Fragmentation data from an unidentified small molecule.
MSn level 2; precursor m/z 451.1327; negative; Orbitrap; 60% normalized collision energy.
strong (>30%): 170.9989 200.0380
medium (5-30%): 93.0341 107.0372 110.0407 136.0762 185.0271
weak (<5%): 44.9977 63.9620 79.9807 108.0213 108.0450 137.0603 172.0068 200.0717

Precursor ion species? [M+HCOO]-
From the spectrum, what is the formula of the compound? C20H23FN2O4S
Structure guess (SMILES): C(=O)(Nc1ccc(F)cc1)C1CCN(S(=O)(=O)c2cccc(OCC)c2)CC1
